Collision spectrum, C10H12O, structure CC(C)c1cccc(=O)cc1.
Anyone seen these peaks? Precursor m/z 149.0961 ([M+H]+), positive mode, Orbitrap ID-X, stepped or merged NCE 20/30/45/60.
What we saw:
149.0961 100 C10H13O+
107.0490 49 C7H7O+
133.0648 22 C9H9O+
55.0541 18
95.0490 17
91.0541 13 C7H7+
134.0726 9 C9H10O+
105.0698 9 C8H9+
79.0540 8 C6H7+
77.0384 5 C6H5+
78.0462 5 C6H6+
121.0647 5 C8H9O+
131.0855 4 C10H11+
117.0698 4 C9H9+
106.0412 4 C7H6O+
105.0334 4 C7H5O+
